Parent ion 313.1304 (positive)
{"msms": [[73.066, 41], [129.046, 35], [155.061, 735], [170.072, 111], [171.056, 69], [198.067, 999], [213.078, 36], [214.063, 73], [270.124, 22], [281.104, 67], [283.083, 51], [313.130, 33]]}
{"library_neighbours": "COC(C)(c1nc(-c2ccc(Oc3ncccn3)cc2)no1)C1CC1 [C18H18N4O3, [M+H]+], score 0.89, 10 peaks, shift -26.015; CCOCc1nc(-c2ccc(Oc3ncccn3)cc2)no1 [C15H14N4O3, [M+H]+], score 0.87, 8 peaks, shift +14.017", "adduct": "[M+H]+", "neutral_mass": "312.1222", "candidate_formulas": "C16H16N4O3 (+2.8 ppm), C14H18F2N4S (+3.5 ppm), C13H20N4O3S (-8.0 ppm), C11H14F2N8O (-8.8 ppm); 41 CHNOPSFCl formulas within 10 ppm", "formula": "C16H16N4O3", "name": "2-{4-[5-(2-methoxypropan-2-yl)-1,2,4-oxadiazol-3-yl]phenoxy}pyrimidine", "smiles": "COC(C)(C)c1nc(-c2ccc(Oc3ncccn3)cc2)no1", "instrument": "Bruker timsTOF Pro 2", "collision_energy": "40 eV", "ccs": "187.4"}
